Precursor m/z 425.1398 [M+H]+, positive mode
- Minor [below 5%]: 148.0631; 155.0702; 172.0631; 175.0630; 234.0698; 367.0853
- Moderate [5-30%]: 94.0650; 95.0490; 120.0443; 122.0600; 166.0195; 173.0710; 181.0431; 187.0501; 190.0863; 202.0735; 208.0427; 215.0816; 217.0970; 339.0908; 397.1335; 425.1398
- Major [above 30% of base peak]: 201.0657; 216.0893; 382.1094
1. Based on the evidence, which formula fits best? C20H20N6O3S
2. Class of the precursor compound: Triazoles
3. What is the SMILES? c1(OC)cc(OC)cc(-n2nnc(-c3nsc(Nc4ccccc4OC)n3)c2C)c1
4. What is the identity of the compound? 3-[1-(3,5-dimethoxyphenyl)-5-methyl-1H-1,2,3-triazol-4-yl]-N-(2-methoxyphenyl)-1,2,4-thiadiazol-5-amine
5. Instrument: Orbitrap ID-X
6. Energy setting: merged NCE 20/30/60
